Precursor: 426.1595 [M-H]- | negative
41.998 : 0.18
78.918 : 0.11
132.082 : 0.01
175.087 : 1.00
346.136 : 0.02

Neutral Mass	427.1663
Formula	C23H26ClN3O3
Rdbe	12
Groups	lactam, urea, benzene ring, piperazine, aryl chloride
Smiles	O=C1NCCN(C(=O)NCC2(c3cccc(Cl)c3)CCOCC2)C1c1ccccc1
Instrument	Orbitrap ID-X
Collision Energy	20% (normalized)
